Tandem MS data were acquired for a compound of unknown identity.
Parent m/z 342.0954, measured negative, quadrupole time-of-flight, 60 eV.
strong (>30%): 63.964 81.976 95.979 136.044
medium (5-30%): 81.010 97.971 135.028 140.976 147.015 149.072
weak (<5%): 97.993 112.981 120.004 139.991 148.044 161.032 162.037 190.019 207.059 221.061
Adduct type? [M-H]-
Which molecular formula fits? C14H21N3O3S2
Deduced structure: c1nc(NC(=O)C2(C)C=CCC2)sc1S(=O)(=O)NC(C)(C)C
